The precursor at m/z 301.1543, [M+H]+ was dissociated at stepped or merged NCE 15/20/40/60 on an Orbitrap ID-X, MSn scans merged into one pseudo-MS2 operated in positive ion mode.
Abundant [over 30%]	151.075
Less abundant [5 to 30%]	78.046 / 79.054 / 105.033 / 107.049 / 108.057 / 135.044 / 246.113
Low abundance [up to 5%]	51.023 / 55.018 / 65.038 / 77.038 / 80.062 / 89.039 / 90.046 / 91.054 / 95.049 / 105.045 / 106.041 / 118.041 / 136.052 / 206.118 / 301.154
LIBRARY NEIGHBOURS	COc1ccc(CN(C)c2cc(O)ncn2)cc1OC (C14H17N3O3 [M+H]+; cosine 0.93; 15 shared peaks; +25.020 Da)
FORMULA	C17H20N2O3
FRAGMENTS	151.075 C9H11O2+, 135.044 C8H7O2+, 108.057 C7H8O+, 107.049 C7H7O+, 105.033 C7H5O+, 91.054 C7H7+, 79.054 C6H7+, 78.046 C6H6+
SMILES	O(C)c1ccc(CN2CC(Oc3ccncc3)C2)cc1OC
NAME	4-({1-[(3,4-dimethoxyphenyl)methyl]azetidin-3-yl}oxy)pyridine
